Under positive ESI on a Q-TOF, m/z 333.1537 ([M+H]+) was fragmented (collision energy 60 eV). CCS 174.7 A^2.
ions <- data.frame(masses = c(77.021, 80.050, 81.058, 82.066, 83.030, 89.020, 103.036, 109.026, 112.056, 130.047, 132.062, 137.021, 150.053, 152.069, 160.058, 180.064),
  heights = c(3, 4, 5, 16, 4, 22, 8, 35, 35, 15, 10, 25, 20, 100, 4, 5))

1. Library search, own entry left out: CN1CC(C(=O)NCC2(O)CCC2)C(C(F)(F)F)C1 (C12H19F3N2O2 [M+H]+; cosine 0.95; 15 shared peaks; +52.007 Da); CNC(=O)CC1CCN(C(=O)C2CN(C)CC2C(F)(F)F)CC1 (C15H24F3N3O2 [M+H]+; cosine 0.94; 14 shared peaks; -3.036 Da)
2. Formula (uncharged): C14H19F3N4O2
3. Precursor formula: C14H20F3N4O2+
4. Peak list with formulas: 152.069 C6H9F3N+, 137.021 C5H4F3O+, 112.056 C6H7FN+, 109.026 C4H4F3+, 89.020 C4H3F2+
5. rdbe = 6
6. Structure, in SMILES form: Cc1nc(C2(NC(=O)C3CN(C)CC3C(F)(F)F)CCC2)no1
